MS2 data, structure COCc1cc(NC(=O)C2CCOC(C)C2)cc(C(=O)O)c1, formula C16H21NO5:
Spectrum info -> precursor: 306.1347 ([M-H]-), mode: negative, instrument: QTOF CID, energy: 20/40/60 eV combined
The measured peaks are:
ms2:
- mz: 306.135
  intensity: 50
  ann: "C16H20NO5-"
- mz: 262.146
  intensity: 100
  ann: "C15H20NO3-"
- mz: 142.087
  intensity: 15
  ann: "C7H12NO2-"
- mz: 136.077
  intensity: 12
  ann: "C8H10NO-"
